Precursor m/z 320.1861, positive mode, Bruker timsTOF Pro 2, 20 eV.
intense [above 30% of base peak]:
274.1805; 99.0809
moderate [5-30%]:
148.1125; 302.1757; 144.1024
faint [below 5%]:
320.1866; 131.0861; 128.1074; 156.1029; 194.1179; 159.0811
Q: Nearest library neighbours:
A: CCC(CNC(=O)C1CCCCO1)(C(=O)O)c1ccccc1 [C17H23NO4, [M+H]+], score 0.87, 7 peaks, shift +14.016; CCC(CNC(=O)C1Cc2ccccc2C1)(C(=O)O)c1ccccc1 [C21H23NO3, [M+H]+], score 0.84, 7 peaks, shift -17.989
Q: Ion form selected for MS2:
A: [M+H]+
Q: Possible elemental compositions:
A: C18H25NO4 (+1.5 ppm), C19H21N5 (-2.7 ppm), C12H26N5O3P (+4.7 ppm); 21 CHNOPSFCl formulas within 10 ppm
Q: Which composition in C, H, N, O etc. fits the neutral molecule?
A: C18H25NO4
Q: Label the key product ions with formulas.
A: 302.1757 C18H24NO3+; 274.1805 C17H24NO2+; 148.1125 C10H14N+; 144.1024 C7H14NO2+; 99.0809 C6H11O+
Q: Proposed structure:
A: CCC(CNC(=O)C1OC(C)CC1C)(C(=O)O)c1ccccc1
Q: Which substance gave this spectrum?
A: 2-{[(3,5-dimethyloxolan-2-yl)formamido]methyl}-2-phenylbutanoic acid
